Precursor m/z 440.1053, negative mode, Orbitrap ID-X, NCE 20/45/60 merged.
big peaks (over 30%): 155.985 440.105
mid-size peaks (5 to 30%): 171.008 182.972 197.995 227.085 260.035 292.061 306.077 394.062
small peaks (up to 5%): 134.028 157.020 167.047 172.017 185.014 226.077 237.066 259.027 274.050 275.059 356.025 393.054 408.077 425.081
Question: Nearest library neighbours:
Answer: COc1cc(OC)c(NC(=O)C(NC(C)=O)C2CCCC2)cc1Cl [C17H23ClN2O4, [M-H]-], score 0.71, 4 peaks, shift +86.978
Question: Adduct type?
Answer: [M-H]-
Question: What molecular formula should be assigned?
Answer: C19H24ClN3O5S
Question: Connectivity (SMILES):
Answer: COc1cc(OC)c(NC(=O)c2[nH]c(C)c(S(=O)(=O)N3CCCC3)c2C)cc1Cl
Question: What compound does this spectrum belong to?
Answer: N-(5-CHLORO-2,4-DIMETHOXYPHENYL)-3,5-DIMETHYL-4-(PYRROLIDINE-1-SULFONYL)-1H-PYRROLE-2-CARBOXAMIDE
